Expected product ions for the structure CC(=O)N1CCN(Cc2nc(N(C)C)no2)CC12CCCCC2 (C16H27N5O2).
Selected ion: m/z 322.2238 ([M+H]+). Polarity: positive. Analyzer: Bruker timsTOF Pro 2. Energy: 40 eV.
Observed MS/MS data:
strong (>30%): 86.060
medium (5-30%): 95.085 115.087 124.112
weak (<5%): 67.054 93.070 143.092 167.154
Ion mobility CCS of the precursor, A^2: 179.5
